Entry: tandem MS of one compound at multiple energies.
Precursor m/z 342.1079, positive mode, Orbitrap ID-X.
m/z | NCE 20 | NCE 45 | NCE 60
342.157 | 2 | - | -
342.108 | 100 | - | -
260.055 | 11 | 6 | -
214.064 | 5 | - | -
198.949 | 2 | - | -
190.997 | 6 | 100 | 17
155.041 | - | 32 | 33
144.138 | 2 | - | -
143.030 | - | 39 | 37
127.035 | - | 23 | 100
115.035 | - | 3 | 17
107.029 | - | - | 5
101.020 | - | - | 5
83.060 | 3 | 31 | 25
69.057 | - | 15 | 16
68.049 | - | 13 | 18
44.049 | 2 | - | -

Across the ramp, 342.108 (C15H18F2N3O2S+) is the base peak at the low end and 127.035 (C7H5F2+) at the high end.
adduct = [M+H]+
fragments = 260.055 C11H12F2NO2S+, 190.997 C7H5F2O2S+, 127.035 C7H5F2+, 115.035 C6H5F2+, 83.060 C4H7N2+, 69.057 C4H7N+, 68.049 C4H6N+
formula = C15H17F2N3O2S
smiles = Fc1cc(S(=O)(=O)N2CCC(n3cc(C)cn3)C2)c(F)cc1C
